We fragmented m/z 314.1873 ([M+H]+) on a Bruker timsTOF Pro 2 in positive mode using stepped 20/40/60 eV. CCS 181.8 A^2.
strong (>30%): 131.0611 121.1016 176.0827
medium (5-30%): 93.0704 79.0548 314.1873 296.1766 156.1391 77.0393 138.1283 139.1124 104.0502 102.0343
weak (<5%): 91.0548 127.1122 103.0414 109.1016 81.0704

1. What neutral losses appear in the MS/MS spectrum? H2O (water) to 296.1766
2. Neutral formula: C18H23N3O2
3. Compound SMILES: N#Cc1ccc(NCC(=O)N2CCC(O)C23CCCCC3)cc1
